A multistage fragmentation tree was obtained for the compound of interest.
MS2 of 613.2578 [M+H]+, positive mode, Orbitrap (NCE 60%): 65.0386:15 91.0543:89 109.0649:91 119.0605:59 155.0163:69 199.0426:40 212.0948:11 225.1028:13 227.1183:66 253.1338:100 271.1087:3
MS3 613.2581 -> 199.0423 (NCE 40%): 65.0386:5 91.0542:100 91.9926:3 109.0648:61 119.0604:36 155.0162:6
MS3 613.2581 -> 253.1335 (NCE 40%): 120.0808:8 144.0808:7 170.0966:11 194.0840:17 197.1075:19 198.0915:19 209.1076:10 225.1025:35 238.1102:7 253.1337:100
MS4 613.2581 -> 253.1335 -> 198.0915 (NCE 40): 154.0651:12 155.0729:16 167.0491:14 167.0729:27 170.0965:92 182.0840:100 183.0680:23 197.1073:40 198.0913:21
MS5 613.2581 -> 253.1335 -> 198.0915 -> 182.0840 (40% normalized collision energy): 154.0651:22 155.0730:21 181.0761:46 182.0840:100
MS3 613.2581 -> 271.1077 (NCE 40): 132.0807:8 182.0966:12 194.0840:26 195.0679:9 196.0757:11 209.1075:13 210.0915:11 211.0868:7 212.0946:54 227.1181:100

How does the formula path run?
C32H41N2O8S+ -(C23H30N2O5)-> C9H11O3S+
C32H41N2O8S+ -(C16H24O7S)-> C16H17N2O+ -(C3H5N)-> C13H12NO+
C32H41N2O8S+ -(C17H26O5S)-> C15H15N2O3+
{"formula": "C32H40N2O8S", "smiles": "Cc1ccc(S(=O)(=O)OCCOCCOCCOc2ccc(C=Cc3ccc(N(C)C(=O)OC(C)(C)C)cc3)cn2)cc1"}
